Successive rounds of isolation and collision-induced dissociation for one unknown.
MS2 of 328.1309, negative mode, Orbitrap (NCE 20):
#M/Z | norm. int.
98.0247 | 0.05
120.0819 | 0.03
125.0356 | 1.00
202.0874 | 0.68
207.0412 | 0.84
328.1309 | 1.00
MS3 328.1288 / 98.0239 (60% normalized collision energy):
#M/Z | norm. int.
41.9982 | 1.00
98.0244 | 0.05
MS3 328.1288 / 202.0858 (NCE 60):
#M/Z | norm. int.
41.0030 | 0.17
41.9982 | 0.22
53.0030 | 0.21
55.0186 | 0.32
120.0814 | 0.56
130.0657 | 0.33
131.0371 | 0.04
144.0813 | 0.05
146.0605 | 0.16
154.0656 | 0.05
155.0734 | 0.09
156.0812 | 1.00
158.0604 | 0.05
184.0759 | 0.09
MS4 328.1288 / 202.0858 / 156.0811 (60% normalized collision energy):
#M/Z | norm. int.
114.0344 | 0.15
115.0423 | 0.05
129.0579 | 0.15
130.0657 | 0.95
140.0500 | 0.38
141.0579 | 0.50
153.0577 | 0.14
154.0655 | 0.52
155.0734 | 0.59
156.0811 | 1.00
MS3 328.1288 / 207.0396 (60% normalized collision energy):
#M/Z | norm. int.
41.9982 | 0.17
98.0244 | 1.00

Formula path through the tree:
C17H18N3O4-, minus C13H14N2O2 gives C4H4NO2-
C17H18N3O4-, minus C5H6N2O2 gives C12H12NO2-, minus CH2O2 gives C11H10N-
C17H18N3O4-, minus C8H11N gives C9H7N2O4-
Which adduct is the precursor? [M-H]-. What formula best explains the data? C17H19N3O4. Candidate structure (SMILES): Cc1ccc(NC(=O)CCC(=O)NNC(=O)c2ccco2)c(C)c1.
